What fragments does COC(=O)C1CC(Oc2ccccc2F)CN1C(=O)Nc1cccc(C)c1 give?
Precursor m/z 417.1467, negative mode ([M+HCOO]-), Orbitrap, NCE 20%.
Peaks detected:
44.9979:17
111.0252:100
186.0563:4
227.0830:7
